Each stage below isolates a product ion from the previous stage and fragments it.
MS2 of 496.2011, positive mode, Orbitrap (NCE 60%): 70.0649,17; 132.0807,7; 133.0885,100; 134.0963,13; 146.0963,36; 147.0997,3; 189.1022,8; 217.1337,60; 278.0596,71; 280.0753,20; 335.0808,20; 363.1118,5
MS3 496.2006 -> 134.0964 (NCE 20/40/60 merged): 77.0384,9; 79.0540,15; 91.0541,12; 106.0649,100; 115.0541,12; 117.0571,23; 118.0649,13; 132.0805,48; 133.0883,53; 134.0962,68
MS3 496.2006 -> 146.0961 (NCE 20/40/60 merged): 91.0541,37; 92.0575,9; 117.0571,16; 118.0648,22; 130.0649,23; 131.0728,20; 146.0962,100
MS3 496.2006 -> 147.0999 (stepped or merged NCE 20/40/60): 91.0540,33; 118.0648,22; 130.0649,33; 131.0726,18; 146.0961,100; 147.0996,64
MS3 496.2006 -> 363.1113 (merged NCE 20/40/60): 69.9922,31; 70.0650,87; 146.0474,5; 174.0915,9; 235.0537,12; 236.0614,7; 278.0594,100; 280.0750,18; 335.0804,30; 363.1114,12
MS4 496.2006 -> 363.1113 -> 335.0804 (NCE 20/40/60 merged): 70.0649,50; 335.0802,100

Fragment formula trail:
C25H30N5O4S+ -(C16H18N4O4S)-> C9H12N+
C25H30N5O4S+ -(C15H18N4O4S)-> C10H12N+
C25H30N5O4S+ -(C9H11N)-> C16H19N4O4S+ -(C2H4)-> C14H15N4O4S+
Q: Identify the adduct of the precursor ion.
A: [M+H]+
Q: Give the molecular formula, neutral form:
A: C25H29N5O4S
Q: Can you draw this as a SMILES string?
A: O=C(NCCCN1CCCc2ccccc21)c1nnc(-c2ccc(S(=O)(=O)N3CCCC3)cc2)o1
